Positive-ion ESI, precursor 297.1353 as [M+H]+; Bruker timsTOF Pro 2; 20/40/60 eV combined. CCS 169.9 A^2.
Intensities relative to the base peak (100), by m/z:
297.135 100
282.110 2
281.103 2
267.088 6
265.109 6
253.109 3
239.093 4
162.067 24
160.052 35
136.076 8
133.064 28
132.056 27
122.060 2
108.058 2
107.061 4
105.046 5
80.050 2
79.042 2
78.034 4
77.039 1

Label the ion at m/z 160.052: C8H6N3O+. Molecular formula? C16H16N4O2. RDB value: 11. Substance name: N-(4-methoxyphenyl)-N,1-dimethyl-1H-pyrazolo[3,4-b]pyridine-5-carboxamide. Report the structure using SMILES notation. COc1ccc(N(C)C(=O)c2cnc3c(cnn3C)c2)cc1.
